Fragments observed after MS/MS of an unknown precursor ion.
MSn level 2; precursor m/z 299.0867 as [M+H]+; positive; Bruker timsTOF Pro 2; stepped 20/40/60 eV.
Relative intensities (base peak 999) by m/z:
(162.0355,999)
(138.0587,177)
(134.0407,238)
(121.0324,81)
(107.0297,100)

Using [M+H]+, the arithmetic 299.0867 - 1.0073 gives 298.0794 Da for M.
Candidates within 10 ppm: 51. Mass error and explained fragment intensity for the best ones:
C13H13ClF2N4 -0.9 ppm, 100%
C11H9F3N6O +1.4 ppm, 100%
C13H15FN2O3S +2.3 ppm, 100%
C14H8F2N6 +5.3 ppm, 100%
Coverage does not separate C13H15FN2O3S from C14H8F2N6; the formula is C13H15FN2O3S (+2.3 ppm, RDBE 7).
Annotated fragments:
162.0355 C9H5FNO+, loss of C4H11NO2S
138.0587 C4H12NO2S+, loss of C9H4FNO
134.0407 C8H5FN+, loss of C5H11NO3S
121.0324 C4H9O2S+, loss of C9H7FN2O
Q: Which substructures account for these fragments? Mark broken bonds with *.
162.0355 *C(=O)c1c[nH]c2ccc(F)cc12
138.0587 *NCCCS(C)(=O)=O
134.0407 *c1c[nH]c2ccc(F)cc12
121.0324 *CCCS(C)(=O)=O
Identified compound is 5-fluoro-N-(3-methanesulfonylpropyl)-1H-indole-3-carboxamide; C13H15FN2O3S; CS(=O)(=O)CCCNC(=O)c1c[nH]c2ccc(F)cc12
